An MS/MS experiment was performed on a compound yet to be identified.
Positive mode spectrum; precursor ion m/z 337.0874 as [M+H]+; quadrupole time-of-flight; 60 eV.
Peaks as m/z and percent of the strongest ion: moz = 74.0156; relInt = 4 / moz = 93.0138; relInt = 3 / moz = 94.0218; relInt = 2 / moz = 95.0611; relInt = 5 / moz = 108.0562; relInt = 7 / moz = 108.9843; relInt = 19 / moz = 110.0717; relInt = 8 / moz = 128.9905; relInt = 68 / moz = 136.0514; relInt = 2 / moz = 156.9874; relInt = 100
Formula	C15H14ClFN4O2
Smiles	Cn1cc(N2CCC(NC(=O)c3c(F)cccc3Cl)C2=O)cn1
